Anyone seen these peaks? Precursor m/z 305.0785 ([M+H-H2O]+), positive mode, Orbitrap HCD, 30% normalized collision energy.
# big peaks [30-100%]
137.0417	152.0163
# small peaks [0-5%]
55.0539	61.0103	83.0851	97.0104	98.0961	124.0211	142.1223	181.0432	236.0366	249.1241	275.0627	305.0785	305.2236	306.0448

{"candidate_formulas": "C7H20ClFN6OS2 (+1.6 ppm), C12H11FN6O4 (-2.5 ppm), C15H18N2O2S2 (+2.5 ppm); 44 CHNOPSFCl formulas within 5 ppm", "formula": "C15H18N2O2S2", "fragments": "181.0432 C8H9N2OS+, 152.0163 C7H6NOS+, 137.0417 C8H9S+, 55.0539 C4H7+", "smiles": "CSc1ncccc1C(=O)NCC(C)(O)Cc1ccsc1"}
